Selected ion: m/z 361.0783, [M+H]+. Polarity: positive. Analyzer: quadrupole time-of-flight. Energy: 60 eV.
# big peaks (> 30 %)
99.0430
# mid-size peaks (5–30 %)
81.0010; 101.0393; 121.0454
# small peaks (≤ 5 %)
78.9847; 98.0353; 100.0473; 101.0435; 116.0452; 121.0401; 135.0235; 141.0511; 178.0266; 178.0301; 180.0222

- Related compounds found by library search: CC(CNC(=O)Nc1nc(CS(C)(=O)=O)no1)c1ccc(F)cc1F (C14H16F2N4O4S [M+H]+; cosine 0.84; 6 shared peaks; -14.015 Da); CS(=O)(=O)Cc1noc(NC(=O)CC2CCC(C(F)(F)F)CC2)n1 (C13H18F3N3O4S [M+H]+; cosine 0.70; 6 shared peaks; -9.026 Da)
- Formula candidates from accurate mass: C13H14F2N4O4S (+1.8 ppm), C8H15ClF2N8O2S (+4.2 ppm), C8H12F4N8O2S (-8.3 ppm), C10H15ClF6N2O3 (+9.7 ppm), C8H19Cl2N8O2P (-9.8 ppm); 142 CHNOPSFCl formulas within 10 ppm
- Molecular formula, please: C13H14F2N4O4S
- SMILES: CS(=O)(=O)Cc1noc(NC(=O)NCCc2cc(F)ccc2F)n1
